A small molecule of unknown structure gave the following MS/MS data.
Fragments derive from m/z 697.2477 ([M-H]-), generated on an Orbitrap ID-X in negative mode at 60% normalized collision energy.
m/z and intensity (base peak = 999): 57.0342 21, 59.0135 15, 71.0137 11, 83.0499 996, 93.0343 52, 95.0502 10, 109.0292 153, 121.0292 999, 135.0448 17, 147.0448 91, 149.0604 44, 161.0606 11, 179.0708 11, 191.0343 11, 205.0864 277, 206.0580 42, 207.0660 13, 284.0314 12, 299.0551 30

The [M-H]- assignment implies a neutral mass of 697.2477 + 1.0073 = 698.2550 Da.
601 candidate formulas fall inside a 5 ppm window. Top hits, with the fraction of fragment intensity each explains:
C40H42O9S 0.0 ppm, 100%
C34H41F3O12 -0.1 ppm, 100%
C36H42O14 -3.6 ppm, 100%
Parsimony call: C36H42O14 (-3.6 ppm, RDBE 16) beats C40H42O9S, which covers the fragments equally but needs more heteroatom kinds.
Reading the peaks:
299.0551 C16H11O6-, loss of C20H30O8
206.0580 C11H10O4-, loss of C25H31O10
205.0864 C12H13O3-, loss of C24H28O11
149.0604 C9H9O2-, loss of C27H32O12
147.0448 C9H7O2-, loss of C27H34O12
121.0292 C7H5O2-, loss of C29H36O12
109.0292 C6H5O2-, loss of C30H36O12
93.0343 C6H5O-, loss of C30H36O13
83.0499 C5H7O-, loss of C31H34O13
These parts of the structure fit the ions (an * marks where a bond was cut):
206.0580 *OC(=O)C=Cc1ccc(OC)c(OC)c1
Verdict: COc1ccc(C=CC(=O)OCC2OC(OC(CCc3ccc(O)c(O)c3)CC(=O)CCc3ccc(O)c(O)c3)C(O)C(O)C2O)cc1OC (formula C36H42O14).
Other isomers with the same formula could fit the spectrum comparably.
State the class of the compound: Diarylheptanoids / Linear diarylheptanoids
